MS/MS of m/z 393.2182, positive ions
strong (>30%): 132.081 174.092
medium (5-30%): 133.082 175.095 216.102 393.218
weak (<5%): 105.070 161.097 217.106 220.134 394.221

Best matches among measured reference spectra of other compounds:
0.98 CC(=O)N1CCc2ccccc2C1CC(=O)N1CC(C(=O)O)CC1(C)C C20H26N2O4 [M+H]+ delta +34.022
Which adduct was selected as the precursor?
[M+H]+
Assigned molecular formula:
C24H28N2O3
Fragmentation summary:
216.102 C13H14NO2+, 174.092 C11H12NO+, 132.081 C9H10N+
Structure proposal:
COc1cccc(C2(CNC(=O)CC3c4ccccc4CCN3C(C)=O)CC2)c1
MS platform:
Bruker timsTOF Pro 2
Energy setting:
stepped 20/40/60 eV
Collision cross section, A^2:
193.7
